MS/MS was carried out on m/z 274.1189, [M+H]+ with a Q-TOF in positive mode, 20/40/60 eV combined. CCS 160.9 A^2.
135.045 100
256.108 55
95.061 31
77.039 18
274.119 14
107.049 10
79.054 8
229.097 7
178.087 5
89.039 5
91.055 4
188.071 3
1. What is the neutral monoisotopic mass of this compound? 273.1113
2. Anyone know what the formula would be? C14H15N3O3
3. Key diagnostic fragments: 91.055 = benzyl/tropylium; 77.039 = phenyl
4. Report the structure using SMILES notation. CC(C(=O)NCc1cccc(C(=O)O)c1)n1cccn1
